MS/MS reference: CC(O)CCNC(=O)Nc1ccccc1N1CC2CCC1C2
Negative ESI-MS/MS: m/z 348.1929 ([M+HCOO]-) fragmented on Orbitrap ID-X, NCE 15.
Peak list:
44.9977	100
114.0555	7	C5H8NO2-
302.1873	11	C17H24N3O2-
348.1931	3
